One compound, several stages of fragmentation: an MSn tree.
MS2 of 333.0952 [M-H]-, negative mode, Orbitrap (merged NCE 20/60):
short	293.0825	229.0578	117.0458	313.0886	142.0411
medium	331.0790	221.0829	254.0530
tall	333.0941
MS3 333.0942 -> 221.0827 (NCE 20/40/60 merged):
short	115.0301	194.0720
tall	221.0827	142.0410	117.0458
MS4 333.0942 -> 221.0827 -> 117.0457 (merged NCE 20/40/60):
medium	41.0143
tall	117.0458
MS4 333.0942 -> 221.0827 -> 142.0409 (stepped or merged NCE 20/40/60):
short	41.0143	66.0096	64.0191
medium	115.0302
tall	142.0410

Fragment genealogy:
C19H11F2N4- -(C6H2F2)-> C13H9N4- -(C5H5N)-> C8H4N3-
Formula: C19H12F2N4
Smiles: c1(F)cc(Nc2nc(-c3ccncc3)nc3ccccc23)ccc1F
